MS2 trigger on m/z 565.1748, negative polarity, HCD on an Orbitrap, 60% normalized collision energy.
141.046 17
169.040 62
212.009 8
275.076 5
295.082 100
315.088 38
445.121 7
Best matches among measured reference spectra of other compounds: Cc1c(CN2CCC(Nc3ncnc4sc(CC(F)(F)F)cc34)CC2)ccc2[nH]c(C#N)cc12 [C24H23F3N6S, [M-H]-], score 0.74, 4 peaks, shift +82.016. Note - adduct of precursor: [M-H]-. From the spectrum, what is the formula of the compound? C27H25F3N8OS. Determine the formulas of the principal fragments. 315.088 C13H14F3N4S-, 212.009 C8H4F2N3S-, 141.046 C9H5N2-. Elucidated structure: N#Cc1cc2cc(CN3CCC(Nc4ncnc5sc(CC(F)(F)F)cc45)CC3)c(O)cc2n1Cc1cn[nH]c1.
